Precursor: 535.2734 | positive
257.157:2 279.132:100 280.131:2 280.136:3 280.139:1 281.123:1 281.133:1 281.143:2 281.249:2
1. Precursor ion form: [2M+Na]+
2. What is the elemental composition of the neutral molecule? C12H20N2O4
3. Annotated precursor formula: C24H40N4NaO8+
4. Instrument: Bruker timsTOF Pro 2
5. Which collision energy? 20 eV
6. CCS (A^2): 223.9
